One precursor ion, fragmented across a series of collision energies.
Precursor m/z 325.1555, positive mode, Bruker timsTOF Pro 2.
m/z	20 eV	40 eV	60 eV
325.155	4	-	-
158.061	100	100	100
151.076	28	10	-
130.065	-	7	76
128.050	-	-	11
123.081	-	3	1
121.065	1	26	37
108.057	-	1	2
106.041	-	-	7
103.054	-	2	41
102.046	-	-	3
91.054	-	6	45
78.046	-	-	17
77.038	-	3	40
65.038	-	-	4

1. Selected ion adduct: [M+H]+
2. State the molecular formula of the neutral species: C19H20N2O3
3. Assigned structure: COc1ccc(OC)c(CNC(=O)c2cn(C)c3ccccc23)c1
